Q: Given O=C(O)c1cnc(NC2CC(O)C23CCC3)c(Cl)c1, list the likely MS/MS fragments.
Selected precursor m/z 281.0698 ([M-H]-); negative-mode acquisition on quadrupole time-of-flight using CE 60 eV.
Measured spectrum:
strong (>30%): 127.007 [C5H4ClN2-]
medium (5-30%): 93.045 [C5H5N2-] 119.060 [C7H7N2-]
weak (<5%): 91.029 [C5H3N2-] 105.045 [C6H5N2-] 124.077 [C7H10NO-] 151.007 [C7H4ClN2-]
CCS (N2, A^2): 193.6
